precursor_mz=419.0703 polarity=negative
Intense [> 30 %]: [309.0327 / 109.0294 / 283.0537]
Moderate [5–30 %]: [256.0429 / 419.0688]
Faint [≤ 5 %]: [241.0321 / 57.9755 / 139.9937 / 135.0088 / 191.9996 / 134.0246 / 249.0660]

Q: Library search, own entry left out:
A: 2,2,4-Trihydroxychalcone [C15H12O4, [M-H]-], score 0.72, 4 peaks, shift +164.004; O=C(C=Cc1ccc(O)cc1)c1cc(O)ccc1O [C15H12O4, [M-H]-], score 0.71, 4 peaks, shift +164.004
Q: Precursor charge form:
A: [M-H]-
Q: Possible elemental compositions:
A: C22H16N2O5S (-1.0 ppm), C13H23F6O2PS2 (-1.3 ppm), C13H17ClN6O8 (-4.9 ppm); 148 CHNOPSFCl formulas within 5 ppm
Q: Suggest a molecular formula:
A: C22H16N2O5S
Q: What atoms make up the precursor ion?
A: C22H15N2O5S-
Q: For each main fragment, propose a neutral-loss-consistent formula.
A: 309.0327 C16H9N2O3S-, 283.0537 C15H11N2O2S-, 109.0294 C6H5O2-
Q: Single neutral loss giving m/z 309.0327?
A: C6H6O2
Q: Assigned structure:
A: c1(O)ccc(C(=O)Nc2nc(-c3ccc(O)c(O)c3)c(-c3ccccc3)s2)cc1O
Q: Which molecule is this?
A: COH29
Q: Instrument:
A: Orbitrap ID-X
Q: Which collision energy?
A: NCE 30%
